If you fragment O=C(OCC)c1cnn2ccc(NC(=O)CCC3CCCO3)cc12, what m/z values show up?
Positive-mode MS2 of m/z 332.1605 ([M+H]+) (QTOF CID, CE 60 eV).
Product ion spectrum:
m/z (Th)|relative abundance|label
79.054|0.10|C6H7+
80.049|0.25|C5H6N+
81.070|0.13|C6H9+
85.028|0.21|C4H5O2+
93.045|0.91|
105.045|0.38|
107.061|0.97|
117.045|0.13|C7H5N2+
132.056|0.70|C7H6N3+
133.064|0.82|
134.072|1.00|C7H8N3+
135.056|0.13|C7H7N2O+
160.051|0.70|C8H6N3O+
161.035|0.43|C8H5N2O2+
178.062|0.61|C8H8N3O2+
Ion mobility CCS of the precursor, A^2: 182.4
